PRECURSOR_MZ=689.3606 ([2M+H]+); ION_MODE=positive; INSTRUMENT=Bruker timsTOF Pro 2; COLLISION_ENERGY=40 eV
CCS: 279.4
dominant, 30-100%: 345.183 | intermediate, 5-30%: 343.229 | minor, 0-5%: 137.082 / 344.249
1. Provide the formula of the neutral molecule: C17H21FN6O
2. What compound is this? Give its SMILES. Cc1nnc2n1CC(C(=O)N1CCN(c3ccccc3F)CC1)NC2
